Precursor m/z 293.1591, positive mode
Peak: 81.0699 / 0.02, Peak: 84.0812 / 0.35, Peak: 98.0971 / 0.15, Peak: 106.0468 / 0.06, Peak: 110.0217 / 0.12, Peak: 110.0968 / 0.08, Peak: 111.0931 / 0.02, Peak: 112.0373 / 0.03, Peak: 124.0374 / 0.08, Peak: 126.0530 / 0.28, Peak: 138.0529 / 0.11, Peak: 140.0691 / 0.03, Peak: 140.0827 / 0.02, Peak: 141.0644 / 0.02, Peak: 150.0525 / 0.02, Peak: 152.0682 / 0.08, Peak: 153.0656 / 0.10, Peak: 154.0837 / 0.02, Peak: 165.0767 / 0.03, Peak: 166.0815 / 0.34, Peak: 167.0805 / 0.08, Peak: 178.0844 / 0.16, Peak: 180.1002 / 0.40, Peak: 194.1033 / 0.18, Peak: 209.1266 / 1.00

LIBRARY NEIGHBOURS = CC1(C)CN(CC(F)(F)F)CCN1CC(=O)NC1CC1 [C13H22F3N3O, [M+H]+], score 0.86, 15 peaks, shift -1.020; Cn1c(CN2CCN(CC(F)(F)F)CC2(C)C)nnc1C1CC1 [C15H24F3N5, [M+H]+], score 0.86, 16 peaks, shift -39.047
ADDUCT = [M+H]+
CANDIDATE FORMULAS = C12H19F3N4O (+2.5 ppm), C14H28O2S2 (-4.3 ppm), C9H20N6O5 (+7.9 ppm); 16 CHNOPSFCl formulas within 10 ppm
FORMULA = C12H19F3N4O
PRECURSOR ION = C12H20F3N4O+
SMILES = C(N1CCN(Cc2nc(C)no2)C(C)(C)C1)C(F)(F)F
NAME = 2,2-dimethyl-1-[(3-methyl-1,2,4-oxadiazol-5-yl)methyl]-4-(2,2,2-trifluoroethyl)piperazine
INSTRUMENT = Bruker timsTOF Pro 2
COLLISION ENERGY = 40 eV
CCS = 162.9
